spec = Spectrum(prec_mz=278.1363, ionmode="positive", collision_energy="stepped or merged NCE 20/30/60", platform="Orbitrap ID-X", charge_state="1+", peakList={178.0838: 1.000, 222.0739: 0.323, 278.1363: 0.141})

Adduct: [M+Na]+
Candidate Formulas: C13H21NO4 (+0.1 ppm), C8H22ClN5O2 (+3.4 ppm), C7H22N5O3P (+4.1 ppm), C10H22FNO5 (-4.4 ppm); 5 CHNOPSFCl formulas within 5 ppm
Formula: C13H21NO4
Fragments: 222.0739 C9H13NNaO4+; 178.0838 C8H13NNaO2+
Smiles: COC(=O)C1CC2(CC2)CN1C(=O)OC(C)(C)C
